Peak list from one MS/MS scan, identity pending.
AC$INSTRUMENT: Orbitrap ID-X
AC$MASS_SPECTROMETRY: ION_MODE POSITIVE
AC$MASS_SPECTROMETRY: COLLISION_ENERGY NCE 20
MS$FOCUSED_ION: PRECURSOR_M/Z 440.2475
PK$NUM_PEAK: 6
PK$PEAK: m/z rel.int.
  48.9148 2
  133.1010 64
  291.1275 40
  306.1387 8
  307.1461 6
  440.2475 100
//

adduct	[M+H]+
precursor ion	C24H34N5OS+
formula	C24H33N5OS
groups	amide, aniline nitrogen, thioether, benzene ring, piperidine, pyrimidine
smiles	Cc1cc(C)c(CNC(=O)C2CCN(c3cnc(N4CCSCC4)nc3)CC2)c(C)c1
name	1-[2-(THIOMORPHOLIN-4-YL)PYRIMIDIN-5-YL]-N-[(2,4,6-TRIMETHYLPHENYL)METHYL]PIPERIDINE-4-CARBOXAMIDE
